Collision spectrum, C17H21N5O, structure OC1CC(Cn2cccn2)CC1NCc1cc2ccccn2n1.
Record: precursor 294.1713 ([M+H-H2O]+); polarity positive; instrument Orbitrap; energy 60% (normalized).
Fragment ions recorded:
#1 (69.0443 76)
#2 (79.0538 96)
#3 (91.0538 17)
#4 (93.0695 14)
#5 (95.0487 34)
#6 (96.0440 19)
#7 (104.0490 14)
#8 (131.0599 100)
#9 (149.0704 20)
